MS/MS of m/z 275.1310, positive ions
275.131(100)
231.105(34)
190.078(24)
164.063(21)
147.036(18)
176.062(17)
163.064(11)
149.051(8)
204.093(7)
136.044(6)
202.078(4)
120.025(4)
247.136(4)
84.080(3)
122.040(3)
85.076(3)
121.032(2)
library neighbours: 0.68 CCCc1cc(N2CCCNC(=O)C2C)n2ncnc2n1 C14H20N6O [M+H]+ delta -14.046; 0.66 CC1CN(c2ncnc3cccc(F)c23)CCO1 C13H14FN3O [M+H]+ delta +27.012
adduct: [M+H]+
formula: C14H15FN4O
smiles: c1c(F)ccc2ncnc(N3CCCNC(=O)C3C)c12
instrument: Bruker timsTOF Pro 2
collision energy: 20/40/60 eV combined
ccs: 159.7
